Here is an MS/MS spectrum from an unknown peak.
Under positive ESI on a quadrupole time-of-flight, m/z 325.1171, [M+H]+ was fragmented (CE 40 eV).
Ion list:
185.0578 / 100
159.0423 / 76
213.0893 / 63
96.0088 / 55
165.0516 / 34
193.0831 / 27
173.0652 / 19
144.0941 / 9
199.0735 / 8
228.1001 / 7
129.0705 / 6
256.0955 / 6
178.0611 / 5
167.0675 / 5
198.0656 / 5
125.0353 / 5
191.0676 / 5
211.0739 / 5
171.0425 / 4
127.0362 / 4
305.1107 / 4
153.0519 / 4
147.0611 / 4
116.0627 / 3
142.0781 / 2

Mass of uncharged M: 324.1086
MolecularFormula: C16H15F3N2O2
Translate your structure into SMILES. O=C(c1ccon1)N1CCC(c2ccc(C(F)(F)F)cc2)CC1
